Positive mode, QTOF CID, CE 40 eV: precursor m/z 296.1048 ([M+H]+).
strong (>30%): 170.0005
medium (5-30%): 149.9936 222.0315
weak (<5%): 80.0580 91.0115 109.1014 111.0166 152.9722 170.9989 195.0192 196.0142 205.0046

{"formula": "C11H16F3N3OS", "smiles": "CC(C)(C)OC1CC(Nc2nnc(C(F)(F)F)s2)C1"}
